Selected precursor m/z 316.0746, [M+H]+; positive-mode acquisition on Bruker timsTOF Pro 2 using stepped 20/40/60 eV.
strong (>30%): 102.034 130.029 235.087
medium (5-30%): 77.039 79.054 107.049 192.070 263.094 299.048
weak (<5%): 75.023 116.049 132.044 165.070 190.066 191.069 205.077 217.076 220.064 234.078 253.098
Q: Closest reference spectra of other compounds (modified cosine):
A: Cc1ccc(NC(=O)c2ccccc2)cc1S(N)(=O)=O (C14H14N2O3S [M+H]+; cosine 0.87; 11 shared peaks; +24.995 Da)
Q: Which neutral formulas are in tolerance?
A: C15H13N3O3S (-1.4 ppm), C8H16ClFN5O3P (+3.1 ppm), C9H19Cl2N5OS (-4.5 ppm), C12H12ClF2N5O (-8.0 ppm); 63 CHNOPSFCl formulas within 10 ppm
Q: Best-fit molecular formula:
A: C15H13N3O3S
Q: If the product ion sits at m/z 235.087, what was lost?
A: H3NO2S
Q: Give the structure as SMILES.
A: Cc1ccc(NC(=O)c2cccc(C#N)c2)cc1S(N)(=O)=O
